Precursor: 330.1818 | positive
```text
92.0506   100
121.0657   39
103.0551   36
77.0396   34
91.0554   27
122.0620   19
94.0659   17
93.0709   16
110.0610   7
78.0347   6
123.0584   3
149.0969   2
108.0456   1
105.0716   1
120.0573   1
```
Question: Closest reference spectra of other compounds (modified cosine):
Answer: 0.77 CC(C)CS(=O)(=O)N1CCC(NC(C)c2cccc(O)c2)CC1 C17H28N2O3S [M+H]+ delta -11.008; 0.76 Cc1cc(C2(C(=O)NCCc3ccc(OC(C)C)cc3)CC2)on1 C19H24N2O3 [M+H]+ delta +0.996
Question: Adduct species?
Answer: [M+H]+
Question: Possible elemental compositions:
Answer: C18H23N3O3 (+1.8 ppm), C16H25F2N3S (+2.4 ppm), C14H29ClFNO4 (-7.3 ppm); 36 CHNOPSFCl formulas within 10 ppm
Question: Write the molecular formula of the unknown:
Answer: C18H23N3O3
Question: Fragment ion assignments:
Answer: 121.0657 C8H9O+, 103.0551 C8H7+, 92.0506 C6H6N+
Question: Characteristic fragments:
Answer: 91.0554 = benzyl/tropylium; 77.0396 = phenyl
Question: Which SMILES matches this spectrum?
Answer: CCOc1cccc(C(C)NC(=O)NCc2cccnc2OC)c1
Question: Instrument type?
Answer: Bruker timsTOF Pro 2
Question: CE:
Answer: 60 eV
Question: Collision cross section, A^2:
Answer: 177.2
